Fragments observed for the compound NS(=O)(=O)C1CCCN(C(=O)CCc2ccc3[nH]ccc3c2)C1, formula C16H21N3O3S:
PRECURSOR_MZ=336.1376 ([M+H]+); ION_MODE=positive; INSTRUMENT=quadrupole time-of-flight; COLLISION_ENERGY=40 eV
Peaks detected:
172.0764:52[C11H10NO+] 165.0705:103 148.0432:49[C5H10NO2S+] 144.0814:34[C10H10N+] 130.0658:999[C9H8N+] 84.0817:176[C5H10N+]
Collision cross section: 175.4
